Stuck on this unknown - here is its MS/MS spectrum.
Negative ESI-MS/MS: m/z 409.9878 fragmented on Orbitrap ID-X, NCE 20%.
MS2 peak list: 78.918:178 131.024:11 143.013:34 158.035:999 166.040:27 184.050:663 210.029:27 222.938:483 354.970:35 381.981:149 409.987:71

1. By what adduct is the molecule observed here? [M-H]-
2. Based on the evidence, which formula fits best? C17H10BrN5O3
3. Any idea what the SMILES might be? O=C(Nc1ccc(-n2cnnn2)cc1)c1cc(=O)c2ccc(Br)cc2o1
